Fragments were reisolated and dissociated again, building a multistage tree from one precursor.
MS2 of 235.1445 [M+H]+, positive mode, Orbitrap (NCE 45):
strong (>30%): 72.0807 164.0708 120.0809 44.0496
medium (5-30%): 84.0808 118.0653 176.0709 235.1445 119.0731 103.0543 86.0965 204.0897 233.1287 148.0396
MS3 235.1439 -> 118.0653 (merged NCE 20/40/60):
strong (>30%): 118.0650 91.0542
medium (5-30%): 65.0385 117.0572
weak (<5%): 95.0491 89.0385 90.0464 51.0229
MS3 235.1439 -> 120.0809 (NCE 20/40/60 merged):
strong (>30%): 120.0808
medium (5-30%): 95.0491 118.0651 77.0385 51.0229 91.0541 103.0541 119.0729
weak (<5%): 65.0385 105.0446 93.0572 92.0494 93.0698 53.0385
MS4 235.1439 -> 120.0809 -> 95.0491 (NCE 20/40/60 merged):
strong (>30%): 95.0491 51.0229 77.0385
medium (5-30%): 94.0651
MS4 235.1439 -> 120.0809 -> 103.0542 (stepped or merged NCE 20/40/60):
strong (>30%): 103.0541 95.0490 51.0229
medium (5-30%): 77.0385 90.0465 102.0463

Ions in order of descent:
C13H19N2O2+ -(C5H11NO2)-> C8H8N+
C13H19N2O2+ -(C5H9NO2)-> C8H10N+ -(H3N)-> C8H7+
FORMULA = C13H18N2O2
NAME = 4-(4-ETHYLPIPERAZIN-1-YL)BENZOIC ACID
SMILES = CCN1CCN(c2ccc(C(=O)O)cc2)CC1
